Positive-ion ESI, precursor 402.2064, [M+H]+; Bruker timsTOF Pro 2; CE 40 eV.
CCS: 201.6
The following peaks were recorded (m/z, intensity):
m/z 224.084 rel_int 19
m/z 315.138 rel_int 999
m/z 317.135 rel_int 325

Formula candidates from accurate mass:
C21H28ClN5O (+2.2 ppm), C24H26F3NO (+6.2 ppm), C17H34F2NO3PS (+6.5 ppm), C12H29FN7O5P (+9.8 ppm); 78 CHNOPSFCl formulas within 10 ppm
Composition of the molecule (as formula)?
C21H28ClN5O
Canonical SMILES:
C1COCCN1C(CNc1cc(N2CCCCC2)ncn1)c1cccc(Cl)c1
